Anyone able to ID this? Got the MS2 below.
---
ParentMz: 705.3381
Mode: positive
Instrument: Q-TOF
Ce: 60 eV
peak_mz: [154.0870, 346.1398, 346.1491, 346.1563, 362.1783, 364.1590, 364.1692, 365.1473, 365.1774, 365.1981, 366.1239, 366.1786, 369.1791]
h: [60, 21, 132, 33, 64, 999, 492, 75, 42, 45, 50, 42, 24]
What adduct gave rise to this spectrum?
[2M+Na]+
Calc. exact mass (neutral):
341.1739
Deduce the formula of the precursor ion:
C38H46N6NaO6+
Which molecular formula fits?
C19H23N3O3
Determine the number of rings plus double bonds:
10
Canonical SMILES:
Cc1nc(-c2ccc(NC(=O)CN3CCCCCC3=O)cc2)oc1C
Name:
N-[4-(4,5-dimethyl-1,3-oxazol-2-yl)phenyl]-2-(2-oxoazepan-1-yl)acetamide
